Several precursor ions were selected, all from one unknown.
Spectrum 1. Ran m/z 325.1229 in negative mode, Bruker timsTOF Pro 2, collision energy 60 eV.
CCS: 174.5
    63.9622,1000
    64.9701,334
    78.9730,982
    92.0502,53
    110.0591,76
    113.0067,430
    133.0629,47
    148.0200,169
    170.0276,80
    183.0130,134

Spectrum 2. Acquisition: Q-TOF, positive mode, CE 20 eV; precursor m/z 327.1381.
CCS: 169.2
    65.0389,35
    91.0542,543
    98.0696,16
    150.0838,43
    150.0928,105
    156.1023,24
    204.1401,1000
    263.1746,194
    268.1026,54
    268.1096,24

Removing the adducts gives 326.1302 from 325.1229 as [M-H]-; 326.1308 from 327.1381 as [M+H]+.
{"formula": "C15H22N2O4S", "fragments": "from the [M-H]- precursor, 170.0276 C7H8NO2S-, 92.0502 C6H6N-, 78.9730 HNO2S-, 64.9701 HO2S-, 63.9622 O2S-", "name": "3-(oxan-4-yl)-3-(phenylmethanesulfonamido)propanamide", "smiles": "NC(=O)CC(NS(=O)(=O)Cc1ccccc1)C1CCOCC1"}
